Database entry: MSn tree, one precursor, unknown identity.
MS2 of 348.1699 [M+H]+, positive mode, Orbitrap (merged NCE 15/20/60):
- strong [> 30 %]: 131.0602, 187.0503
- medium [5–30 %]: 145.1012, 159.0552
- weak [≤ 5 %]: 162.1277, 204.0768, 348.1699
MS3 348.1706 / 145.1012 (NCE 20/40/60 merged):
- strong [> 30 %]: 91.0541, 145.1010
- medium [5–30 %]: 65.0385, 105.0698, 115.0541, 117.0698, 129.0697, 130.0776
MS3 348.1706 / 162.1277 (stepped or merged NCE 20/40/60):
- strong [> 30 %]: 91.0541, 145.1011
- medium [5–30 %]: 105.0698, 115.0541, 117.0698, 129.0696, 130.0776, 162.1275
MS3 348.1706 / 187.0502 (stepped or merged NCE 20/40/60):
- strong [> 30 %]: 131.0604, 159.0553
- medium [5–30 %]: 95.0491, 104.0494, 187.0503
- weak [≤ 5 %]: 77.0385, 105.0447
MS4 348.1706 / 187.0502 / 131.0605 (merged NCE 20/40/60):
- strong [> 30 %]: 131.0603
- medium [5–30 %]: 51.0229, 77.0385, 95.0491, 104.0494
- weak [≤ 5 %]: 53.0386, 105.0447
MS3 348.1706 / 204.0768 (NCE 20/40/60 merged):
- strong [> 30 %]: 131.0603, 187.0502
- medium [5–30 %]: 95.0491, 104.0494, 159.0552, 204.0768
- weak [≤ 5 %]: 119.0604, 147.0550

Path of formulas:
C21H22N3O2+, minus C10H9N3O2 gives C11H13+
C21H22N3O2+, minus C10H6N2O2 gives C11H16N+
C21H22N3O2+, minus C11H15N gives C10H7N2O2+, minus C2O2 gives C8H7N2+
C21H22N3O2+, minus C11H12 gives C10H10N3O2+
Proposed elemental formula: C21H21N3O2. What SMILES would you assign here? CC1(C)CN(C(=O)Cn2c(=O)cnc3ccccc32)C1c1ccccc1.
